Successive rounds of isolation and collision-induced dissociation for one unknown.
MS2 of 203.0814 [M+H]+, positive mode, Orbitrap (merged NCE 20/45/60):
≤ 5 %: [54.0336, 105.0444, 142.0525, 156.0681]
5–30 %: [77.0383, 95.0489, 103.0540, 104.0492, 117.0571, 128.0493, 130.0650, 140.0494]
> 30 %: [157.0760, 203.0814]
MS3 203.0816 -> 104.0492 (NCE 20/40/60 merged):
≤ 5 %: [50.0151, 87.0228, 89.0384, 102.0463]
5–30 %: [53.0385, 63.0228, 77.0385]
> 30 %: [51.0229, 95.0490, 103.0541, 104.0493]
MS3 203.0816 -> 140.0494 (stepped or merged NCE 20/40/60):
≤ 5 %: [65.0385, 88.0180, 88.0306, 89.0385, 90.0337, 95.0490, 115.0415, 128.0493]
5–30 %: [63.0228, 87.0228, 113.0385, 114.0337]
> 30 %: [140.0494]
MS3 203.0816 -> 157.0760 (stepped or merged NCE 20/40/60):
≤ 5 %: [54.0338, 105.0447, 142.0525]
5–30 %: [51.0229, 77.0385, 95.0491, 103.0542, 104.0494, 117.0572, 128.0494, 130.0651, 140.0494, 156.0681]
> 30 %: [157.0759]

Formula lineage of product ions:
C11H11N2O2+ -(CH5NO2)-> C10H6N+
C11H11N2O2+ -(CH2O2)-> C10H9N2+
{"formula": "C11H10N2O2", "smiles": "O=C(O)Cc1cnn(-c2ccccc2)c1"}
